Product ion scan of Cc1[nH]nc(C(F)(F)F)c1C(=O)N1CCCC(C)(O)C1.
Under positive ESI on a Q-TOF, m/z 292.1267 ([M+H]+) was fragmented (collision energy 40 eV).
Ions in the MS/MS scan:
m/z;Relative intensity;label
70.0662;4;C4H8N+
98.0969;90;C6H12N+
101.0205;4;
157.0210;7;C6H3F2N2O+
177.0275;100;C6H4F3N2O+
199.0750;3;
214.0975;3;
Collision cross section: 157.4
